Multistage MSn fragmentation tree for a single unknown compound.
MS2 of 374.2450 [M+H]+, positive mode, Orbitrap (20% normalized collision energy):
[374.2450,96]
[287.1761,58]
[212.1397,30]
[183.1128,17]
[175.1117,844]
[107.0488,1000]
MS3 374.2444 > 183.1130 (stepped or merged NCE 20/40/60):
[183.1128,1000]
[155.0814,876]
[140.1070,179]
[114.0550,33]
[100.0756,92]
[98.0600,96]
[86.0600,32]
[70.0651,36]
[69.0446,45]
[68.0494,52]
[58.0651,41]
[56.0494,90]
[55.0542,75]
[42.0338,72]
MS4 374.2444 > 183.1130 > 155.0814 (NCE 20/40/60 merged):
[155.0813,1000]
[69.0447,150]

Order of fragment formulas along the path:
C21H32N3O3+ -(C12H17NO)-> C9H15N2O2+ -(C2H4)-> C7H11N2O2+
Which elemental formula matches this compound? C21H31N3O3
Suggested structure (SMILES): O=C(NCc1ccc(OC2CCCC2)cc1)N1CCC(N2CCOCC2)C1
